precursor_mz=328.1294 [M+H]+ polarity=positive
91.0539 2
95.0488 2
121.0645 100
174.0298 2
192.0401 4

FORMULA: C17H17N3O4
SMILES: CCOC(=O)c1c[nH]c2c(cnn2Cc2ccc(OC)cc2)c1=O
INSTRUMENT: Orbitrap ID-X
COLLISION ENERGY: 60% (normalized)
